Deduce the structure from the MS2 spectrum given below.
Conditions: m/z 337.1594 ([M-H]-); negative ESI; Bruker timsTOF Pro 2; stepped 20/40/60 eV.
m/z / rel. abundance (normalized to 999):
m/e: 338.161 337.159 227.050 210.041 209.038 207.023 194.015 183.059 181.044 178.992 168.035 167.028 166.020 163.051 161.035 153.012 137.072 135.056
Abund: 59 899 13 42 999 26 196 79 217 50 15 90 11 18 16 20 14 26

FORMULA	C17H26N2O3S
SMILES	[nH]1c(SC)nc(C)c(CCC(=O)OC2CCCCCCC2)c1=O
NAME	cyclooctyl 3-[4-methyl-2-(methylsulfanyl)-6-oxo-1,6-dihydropyrimidin-5-yl]propanoate
